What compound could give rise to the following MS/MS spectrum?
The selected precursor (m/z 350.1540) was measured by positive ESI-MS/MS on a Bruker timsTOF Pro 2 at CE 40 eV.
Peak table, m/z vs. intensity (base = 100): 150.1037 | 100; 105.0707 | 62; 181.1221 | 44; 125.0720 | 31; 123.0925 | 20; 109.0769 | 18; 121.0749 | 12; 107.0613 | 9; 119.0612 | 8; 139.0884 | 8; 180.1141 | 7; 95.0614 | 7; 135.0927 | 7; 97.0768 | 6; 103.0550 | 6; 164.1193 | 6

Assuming [M+H]+, subtracting the adduct gives 350.1540 - 1.0073 = 349.1467 Da for the neutral.
Taking C17H23N3O3S from the 61 candidates at 10 ppm (+2.0 ppm error, RDBE 8).
Working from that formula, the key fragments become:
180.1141 C9H14N3O+, loss of C8H10O2S
150.1037 C8H12N3+, loss of C9H12O3S
125.0720 C6H9N2O+, loss of C11H15NO2S
123.0925 C7H11N2+, loss of C10H13NO3S
121.0749 C7H9N2+, loss of C10H15NO3S
119.0612 C7H7N2+, loss of C10H17NO3S
109.0769 C6H9N2+, loss of C11H15NO3S
107.0613 C6H7N2+, loss of C11H17NO3S
105.0707 C8H9+, loss of C9H15N3O3S
Cleaved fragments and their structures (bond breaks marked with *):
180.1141 *N1CCOC(c2cnn(CC)c2)C1
125.0720 *OC(*)c1cnn(CC)c1
123.0925 *CC(*)c1cnn(CC)c1
121.0749 *CC(*)c1cnn(CC)c1
Note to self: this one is S(=O)(=O)(c1ccccc1CC)N1CCOC(c2cnn(CC)c2)C1, C17H23N3O3S.
